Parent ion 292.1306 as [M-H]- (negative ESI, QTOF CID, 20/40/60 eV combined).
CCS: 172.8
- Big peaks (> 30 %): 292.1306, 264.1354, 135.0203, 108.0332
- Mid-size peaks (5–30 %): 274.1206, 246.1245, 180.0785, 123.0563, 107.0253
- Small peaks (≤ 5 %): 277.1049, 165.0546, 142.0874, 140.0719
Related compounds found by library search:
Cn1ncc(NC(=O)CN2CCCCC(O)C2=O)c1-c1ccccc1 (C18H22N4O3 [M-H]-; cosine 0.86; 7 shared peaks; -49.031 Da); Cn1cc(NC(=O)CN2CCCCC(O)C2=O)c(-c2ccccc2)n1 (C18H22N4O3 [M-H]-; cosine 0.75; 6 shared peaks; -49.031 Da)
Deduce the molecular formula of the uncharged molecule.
C14H19N3O4
Q: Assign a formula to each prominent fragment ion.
264.1354 C13H18N3O3-; 135.0203 C6H3N2O2-; 108.0332 C5H4N2O-
Total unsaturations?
7
Tentative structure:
COc1ccc(NC(=O)CN2CCCCC(O)C2=O)cn1
